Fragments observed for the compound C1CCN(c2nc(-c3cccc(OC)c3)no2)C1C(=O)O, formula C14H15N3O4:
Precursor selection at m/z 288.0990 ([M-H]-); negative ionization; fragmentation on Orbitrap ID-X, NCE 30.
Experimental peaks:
over 30%:
41.9981
5 to 30%:
188.0585 216.0771 288.0984
up to 5%:
189.0661 242.0928
